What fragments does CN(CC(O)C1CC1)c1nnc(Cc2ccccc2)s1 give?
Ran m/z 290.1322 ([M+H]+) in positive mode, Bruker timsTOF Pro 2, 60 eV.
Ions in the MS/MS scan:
65.039	4
80.050	5
81.058	2
90.046	4
91.055	100
116.049	2
117.058	6
